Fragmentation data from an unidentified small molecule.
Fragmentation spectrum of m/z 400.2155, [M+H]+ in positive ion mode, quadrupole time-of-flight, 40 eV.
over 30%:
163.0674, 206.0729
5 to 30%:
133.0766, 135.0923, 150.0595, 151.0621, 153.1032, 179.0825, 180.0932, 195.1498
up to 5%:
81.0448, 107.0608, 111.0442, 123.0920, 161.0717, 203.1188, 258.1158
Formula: C21H26FN5O2
Name: (2R,3R)-N-[2-(5-fluoro-1H-1,3-benzodiazol-2-yl)ethyl]-2-[1-(propan-2-yl)-1H-pyrazol-5-yl]oxane-3-carboxamide
Smiles: CC(C)n1nccc1C1OCCCC1C(=O)NCCc1nc2cc(F)ccc2[nH]1
